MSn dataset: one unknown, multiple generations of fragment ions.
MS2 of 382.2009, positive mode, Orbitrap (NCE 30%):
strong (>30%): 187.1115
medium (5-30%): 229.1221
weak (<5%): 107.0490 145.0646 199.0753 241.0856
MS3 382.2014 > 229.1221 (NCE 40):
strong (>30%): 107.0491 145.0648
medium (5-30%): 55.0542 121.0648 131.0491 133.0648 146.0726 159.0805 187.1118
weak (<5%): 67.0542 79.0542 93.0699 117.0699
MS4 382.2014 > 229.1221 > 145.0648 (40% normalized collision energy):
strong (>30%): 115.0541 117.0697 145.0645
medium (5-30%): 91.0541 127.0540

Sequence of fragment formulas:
C23H28NO4+ -(C8H11NO2)-> C15H17O2+ -(C5H8O)-> C10H9O+
- Which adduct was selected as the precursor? [M+NH4]+
- What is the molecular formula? C23H24O4
- Putative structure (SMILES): CC(=O)Oc1ccc(C(=C2CCCCC2)c2ccc(OC(C)=O)cc2)cc1
- Title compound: cyclofenil
